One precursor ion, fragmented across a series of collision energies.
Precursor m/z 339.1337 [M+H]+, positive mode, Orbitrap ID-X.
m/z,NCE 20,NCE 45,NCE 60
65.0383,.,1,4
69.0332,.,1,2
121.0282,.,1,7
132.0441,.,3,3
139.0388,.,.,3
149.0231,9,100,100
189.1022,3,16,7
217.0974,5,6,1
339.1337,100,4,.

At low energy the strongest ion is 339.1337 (C19H19N2O4+), but at high energy 149.0231 (C8H5O3+) outgrows it.
Suggest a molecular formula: C19H18N2O4
Q: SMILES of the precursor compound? Cc1cc(NC(=O)c2ccc3c(c2)OCO3)ccc1N1CCCC1=O
